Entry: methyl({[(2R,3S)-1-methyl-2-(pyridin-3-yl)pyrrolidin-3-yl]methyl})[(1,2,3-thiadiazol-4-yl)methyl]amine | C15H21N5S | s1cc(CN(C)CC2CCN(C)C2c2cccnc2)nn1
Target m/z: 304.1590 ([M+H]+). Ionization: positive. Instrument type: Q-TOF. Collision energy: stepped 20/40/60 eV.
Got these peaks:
70.9966 <9>
80.0506 <2> "C5H6N+"
114.0384 <3>
117.0582 <4> "C8H7N+"
130.0659 <6> "C9H8N+"
132.0816 <6> "C9H10N+"
142.0441 <100> "C5H8N3S+"
175.1240 <16> "C11H15N2+"
206.1659 <3> "C12H20N3+"
304.1596 <42> "C15H22N5S+"
